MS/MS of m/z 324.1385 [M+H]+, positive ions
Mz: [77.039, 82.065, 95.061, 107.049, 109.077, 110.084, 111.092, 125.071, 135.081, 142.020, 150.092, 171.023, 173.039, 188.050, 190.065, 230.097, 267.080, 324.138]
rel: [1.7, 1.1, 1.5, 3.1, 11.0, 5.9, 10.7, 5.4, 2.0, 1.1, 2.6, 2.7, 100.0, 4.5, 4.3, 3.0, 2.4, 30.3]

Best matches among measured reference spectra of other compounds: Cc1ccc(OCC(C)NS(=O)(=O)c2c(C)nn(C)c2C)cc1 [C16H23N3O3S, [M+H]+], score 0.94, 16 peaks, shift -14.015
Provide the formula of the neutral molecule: C15H21N3O3S
Assigned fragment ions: 111.092 C6H11N2+; 110.084 C6H10N2+; 109.077 C6H9N2+
Structure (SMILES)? c1ccccc1OCC(C)NS(=O)(=O)c1c(C)nn(C)c1C
Instrument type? Bruker timsTOF Pro 2
CE: stepped 20/40/60 eV
Collision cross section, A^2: 166.6
